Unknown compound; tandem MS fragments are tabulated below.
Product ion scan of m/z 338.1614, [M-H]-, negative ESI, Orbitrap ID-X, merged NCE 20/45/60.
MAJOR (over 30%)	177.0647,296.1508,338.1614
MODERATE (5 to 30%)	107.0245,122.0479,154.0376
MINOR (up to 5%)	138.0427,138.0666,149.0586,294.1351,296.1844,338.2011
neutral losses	C2H2O (ketene) to 296.1508
formula	C18H21N5O2
groups	amide, benzene ring, pyrimidine
smiles	Cc1c(C)nc2nc(N(Cc3ccc(CC)cc3)C(C)=O)[nH]n2c1=O
name	N-{5,6-DIMETHYL-7-OXO-4H,7H-[1,2,4]TRIAZOLO[1,5-A]PYRIMIDIN-2-YL}-N-[(4-ETHYLPHENYL)METHYL]ACETAMIDE
